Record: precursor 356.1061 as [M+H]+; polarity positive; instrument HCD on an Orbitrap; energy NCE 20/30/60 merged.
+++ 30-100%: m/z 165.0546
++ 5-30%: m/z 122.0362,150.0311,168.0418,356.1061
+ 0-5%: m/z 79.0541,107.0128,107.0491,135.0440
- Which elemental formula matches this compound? C18H17N3O3S
- Elucidated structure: COc1cccc(OC)c1C(=O)Nc1nnc(-c2ccccc2C)s1
- Putative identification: 2,6-dimethoxy-N-[5-(2-methylphenyl)-1,3,4-thiadiazol-2-yl]benzamide
